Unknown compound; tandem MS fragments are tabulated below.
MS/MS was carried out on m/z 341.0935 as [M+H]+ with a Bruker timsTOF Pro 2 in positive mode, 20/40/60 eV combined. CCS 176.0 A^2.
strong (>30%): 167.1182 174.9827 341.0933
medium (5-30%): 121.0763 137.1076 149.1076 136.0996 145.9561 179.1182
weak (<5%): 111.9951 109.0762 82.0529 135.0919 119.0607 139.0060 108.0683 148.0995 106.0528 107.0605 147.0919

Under [M+H]+, neutral M equals 341.0935 - 1.0073 = 340.0862 Da.
10 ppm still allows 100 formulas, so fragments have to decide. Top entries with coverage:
C9H15F2N6O4P +0.5 ppm, 100%
C15H18Cl2N4O +1.3 ppm, 100%
C11H19ClFN4O3P -1.5 ppm, 100%
C14H18ClN4O2P +1.9 ppm, 100%
C12H14FN6O3P +3.9 ppm, 100%
Parsimony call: C15H18Cl2N4O (+1.3 ppm, RDBE 8) beats C9H15F2N6O4P, which covers the fragments equally but needs more heteroatom kinds.
Main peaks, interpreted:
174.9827 C6H5Cl2N2+, loss of C9H14N2O
167.1182 C9H15N2O+, loss of C6H4Cl2N2
149.1076 C9H13N2+, loss of C6H6Cl2N2O
137.1076 C8H13N2+, loss of C7H6Cl2N2O
121.0763 C7H9N2+, loss of C8H10Cl2N2O
Putative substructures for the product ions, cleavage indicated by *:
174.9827 *CNc1ncc(Cl)cc1Cl
167.1182 *C1CCOC1c1nccn1CC
Best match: CCn1ccnc1C1OCCC1CNc1ncc(Cl)cc1Cl [C15H18Cl2N4O]
